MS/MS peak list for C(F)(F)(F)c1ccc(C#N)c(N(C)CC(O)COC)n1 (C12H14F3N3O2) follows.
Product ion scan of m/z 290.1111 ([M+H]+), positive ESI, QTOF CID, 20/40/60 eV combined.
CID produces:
214.0594 100
272.1012 20
240.0747 17
153.0264 12
258.0852 12
103.0297 7
194.0529 7
174.0466 7
144.0561 6
171.0169 5
167.0419 5
173.0328 4
290.1118 3
126.0157 3
117.0454 3
CCS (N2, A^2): 157.9
